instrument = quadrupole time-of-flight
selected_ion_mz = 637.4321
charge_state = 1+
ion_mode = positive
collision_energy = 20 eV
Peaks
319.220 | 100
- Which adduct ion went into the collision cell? [2M+H]+
- Which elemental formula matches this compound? C16H28F2N2O2
- Can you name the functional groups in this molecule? urea
- SMILES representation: N(CC1CCOCC1C)C(=O)NC(C)C1CCC(F)(F)CC1
- Known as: 1-[1-(4,4-difluorocyclohexyl)ethyl]-3-[(3-methyloxan-4-yl)methyl]urea
